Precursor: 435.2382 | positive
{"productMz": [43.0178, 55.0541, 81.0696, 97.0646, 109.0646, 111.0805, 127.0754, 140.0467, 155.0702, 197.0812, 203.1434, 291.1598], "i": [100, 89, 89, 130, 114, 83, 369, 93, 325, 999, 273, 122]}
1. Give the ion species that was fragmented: [M+H]+
2. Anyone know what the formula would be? C24H34O7
3. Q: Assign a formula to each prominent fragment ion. 203.1434 C14H19O+, 197.0812 C10H13O4+, 155.0702 C8H11O3+, 127.0754 C7H11O2+, 97.0646 C6H9O+
4. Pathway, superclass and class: Polyketides > Linear polyketides > Open-chain polyketides
5. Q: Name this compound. Verrucosidinol
6. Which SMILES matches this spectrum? C1(C)OC(C)(C=C(C)C=C(C)C(O)C(C)(O)c2oc(=O)c(C)c(OC)c2C)C2OC12C
7. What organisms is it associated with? Penicillium aurantiogriseum
8. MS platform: Orbitrap ID-X
9. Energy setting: merged NCE 15/20/60
